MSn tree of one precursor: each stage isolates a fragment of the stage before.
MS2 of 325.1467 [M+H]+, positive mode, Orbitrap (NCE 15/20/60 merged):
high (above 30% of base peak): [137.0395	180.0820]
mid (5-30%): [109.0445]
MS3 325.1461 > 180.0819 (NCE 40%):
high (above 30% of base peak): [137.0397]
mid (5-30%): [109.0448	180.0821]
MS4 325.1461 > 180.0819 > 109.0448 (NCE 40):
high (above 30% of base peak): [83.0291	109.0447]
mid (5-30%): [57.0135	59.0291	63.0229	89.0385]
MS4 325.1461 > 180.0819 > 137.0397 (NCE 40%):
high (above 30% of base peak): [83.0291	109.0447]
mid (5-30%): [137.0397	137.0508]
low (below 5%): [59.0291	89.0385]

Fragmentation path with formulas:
C18H18FN4O+ -(C8H7N3)-> C10H11FNO+ -(C3H5NO)-> C7H6F+
C18H18FN4O+ -(C8H7N3)-> C10H11FNO+ -(C2H5N)-> C8H6FO+
FORMULA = C18H17FN4O
SMILES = Cc1cccc(C(=O)NCCn2cc(-c3ccccc3)nn2)c1F
